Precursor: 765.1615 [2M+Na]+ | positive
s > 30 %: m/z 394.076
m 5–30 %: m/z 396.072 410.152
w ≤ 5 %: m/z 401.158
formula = C16H21NO5S2
instrument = Bruker timsTOF Pro 2
collision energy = stepped 20/40/60 eV
ccs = 275.5
